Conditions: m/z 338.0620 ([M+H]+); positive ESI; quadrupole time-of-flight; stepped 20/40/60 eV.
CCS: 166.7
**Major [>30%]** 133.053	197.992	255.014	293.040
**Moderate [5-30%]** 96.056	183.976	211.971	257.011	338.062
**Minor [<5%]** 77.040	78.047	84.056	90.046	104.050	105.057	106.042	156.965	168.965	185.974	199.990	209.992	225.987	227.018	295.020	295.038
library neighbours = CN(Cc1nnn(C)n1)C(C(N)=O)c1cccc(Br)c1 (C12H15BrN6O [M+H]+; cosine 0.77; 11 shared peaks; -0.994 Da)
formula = C13H16BrN5O
fragments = 293.040 C12H14BrN4+, 255.014 C10H12BrN2O+, 197.992 C8H9BrN+
rdbe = 8
groups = amide; tertiary amine; benzene ring; aryl bromide
smiles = CN(Cc1ncnn1C)C(C(N)=O)c1cccc(Br)c1
